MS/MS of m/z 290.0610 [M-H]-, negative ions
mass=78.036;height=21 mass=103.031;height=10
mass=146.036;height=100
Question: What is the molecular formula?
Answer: C13H13N3O3S
Question: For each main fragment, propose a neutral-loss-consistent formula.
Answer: 103.031 C6H3N2-; 78.036 C5H4N-
Question: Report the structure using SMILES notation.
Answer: CCOC(=O)c1sc(NC(=O)c2cccnc2)nc1C
Question: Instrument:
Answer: Bruker timsTOF Pro 2
Question: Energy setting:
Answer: 60 eV
Question: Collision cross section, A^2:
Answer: 168.9
